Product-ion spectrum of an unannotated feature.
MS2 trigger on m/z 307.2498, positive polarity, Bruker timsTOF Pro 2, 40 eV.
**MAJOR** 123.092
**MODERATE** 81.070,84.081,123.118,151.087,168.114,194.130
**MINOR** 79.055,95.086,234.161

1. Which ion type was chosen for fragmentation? [M+H]+
2. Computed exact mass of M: 306.2420
3. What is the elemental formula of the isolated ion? C17H31N4O+
4. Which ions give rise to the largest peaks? 194.130 C10H16N3O+, 168.114 C8H14N3O+, 151.087 C8H11N2O+, 123.118 C9H15+, 123.092 C7H11N2+, 84.081 C5H10N+, 81.070 C6H9+
5. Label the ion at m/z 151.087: C8H11N2O+
6. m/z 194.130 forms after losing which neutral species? C7H15N
7. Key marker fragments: 84.081 = tetrahydropyridinium (piperidine type)
8. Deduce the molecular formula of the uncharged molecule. C17H30N4O
9. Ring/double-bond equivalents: 5
10. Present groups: amide, secondary amine, piperidine, pyrazole
11. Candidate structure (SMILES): CC1(C)CC(NC(=O)C(C)c2c(C)n[nH]c2C)CC(C)(C)N1
